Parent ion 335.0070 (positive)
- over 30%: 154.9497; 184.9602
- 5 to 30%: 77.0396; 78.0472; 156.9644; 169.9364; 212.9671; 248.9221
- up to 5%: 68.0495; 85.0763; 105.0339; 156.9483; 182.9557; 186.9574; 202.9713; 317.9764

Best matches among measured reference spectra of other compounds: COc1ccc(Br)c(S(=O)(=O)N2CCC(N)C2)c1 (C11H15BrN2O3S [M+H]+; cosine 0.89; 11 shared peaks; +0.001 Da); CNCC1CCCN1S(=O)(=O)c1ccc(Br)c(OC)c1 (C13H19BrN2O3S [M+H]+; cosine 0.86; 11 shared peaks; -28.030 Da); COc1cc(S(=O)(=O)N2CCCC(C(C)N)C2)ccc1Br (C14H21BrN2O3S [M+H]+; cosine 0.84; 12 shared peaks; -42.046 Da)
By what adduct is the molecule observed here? [M+H]+
Formula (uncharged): C11H15BrN2O3S
Detected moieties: methoxy; primary amine; sulfonamide; benzene ring; pyrrolidine; aryl bromide
Which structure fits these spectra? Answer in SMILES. COc1cc(S(=O)(=O)N2CCC(N)C2)ccc1Br
MS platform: Bruker timsTOF Pro 2
CE: 40 eV
CCS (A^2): 172.0
